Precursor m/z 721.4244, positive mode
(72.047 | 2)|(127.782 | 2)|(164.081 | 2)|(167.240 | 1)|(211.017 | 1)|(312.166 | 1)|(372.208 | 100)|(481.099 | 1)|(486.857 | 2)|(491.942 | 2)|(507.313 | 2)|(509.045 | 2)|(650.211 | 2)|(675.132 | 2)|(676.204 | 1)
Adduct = [2M+Na]+
Formula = C19H28FN3O2
Smiles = CC(C)(CNC(=O)N(Cc1ccccc1F)C1CC1)N1CCOCC1
Instrument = Bruker timsTOF Pro 2
Collision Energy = stepped 20/40/60 eV
Ccs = 261.9
